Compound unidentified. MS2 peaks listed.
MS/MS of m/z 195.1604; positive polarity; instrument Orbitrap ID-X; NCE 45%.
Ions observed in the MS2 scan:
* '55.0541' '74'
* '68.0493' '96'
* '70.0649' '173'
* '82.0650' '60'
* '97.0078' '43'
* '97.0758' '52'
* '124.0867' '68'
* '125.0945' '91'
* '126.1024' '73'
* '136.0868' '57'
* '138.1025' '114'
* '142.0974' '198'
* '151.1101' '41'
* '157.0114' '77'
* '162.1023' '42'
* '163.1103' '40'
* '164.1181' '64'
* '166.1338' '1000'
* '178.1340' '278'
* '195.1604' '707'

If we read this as [M+H]+, the neutral should be 195.1604 - 1.0073 = 194.1531 Da.
Which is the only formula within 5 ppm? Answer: C10H18N4 (-0.1 ppm, RDBE 4).
Candidate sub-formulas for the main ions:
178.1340 C10H16N3+, loss of ammonia (H3N)
166.1338 C9H16N3+, loss of CH3N
138.1025 C7H12N3+, loss of C3H7N
126.1024 C6H12N3+, loss of C4H7N
125.0945 C6H11N3+, loss of C4H8N
124.0867 C6H10N3+, loss of C4H9N
70.0649 C4H8N+, loss of C6H11N3
68.0493 C4H6N+, loss of C6H13N3
55.0541 C4H7+, loss of C6H12N4
Which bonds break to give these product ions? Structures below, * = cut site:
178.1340 *CC1CCc2nnc(C(C)C)n2C1
166.1338 *C1CCc2nnc(C(C)C)n2C1
Everything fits CC(C)c1nnc2n1CC(CN)CC2, a C10H18N4 molecule.
